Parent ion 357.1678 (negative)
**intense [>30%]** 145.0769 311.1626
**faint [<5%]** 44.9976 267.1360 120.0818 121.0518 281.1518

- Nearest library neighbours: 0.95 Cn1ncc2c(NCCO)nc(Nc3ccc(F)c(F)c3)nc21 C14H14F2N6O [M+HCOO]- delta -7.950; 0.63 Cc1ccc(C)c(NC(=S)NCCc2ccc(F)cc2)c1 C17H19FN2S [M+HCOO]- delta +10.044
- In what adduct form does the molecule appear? [M+HCOO]-
- what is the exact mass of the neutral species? 312.1699
- MolecularFormula: C16H20N6O
- Formula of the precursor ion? C17H21N6O3-
- Which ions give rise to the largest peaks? 311.1626 C16H19N6O-; 267.1360 C14H15N6-; 120.0818 C8H10N-
- Functional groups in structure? alcohol; aniline nitrogen; benzene ring; pyrazole; pyrimidine
- Annotated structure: OCCNc1nc(Nc2cc(C)cc(C)c2)nc2c1cnn2C
- Putative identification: 2-((6-((3,5-dimethylphenyl)amino)-1-methyl-1H-pyrazolo[3,4-d]pyrimidin-4-yl)amino)ethanol
- Which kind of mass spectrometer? Orbitrap ID-X, MSn scans merged into one pseudo-MS2
- Collision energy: NCE 15/20/40/60 merged
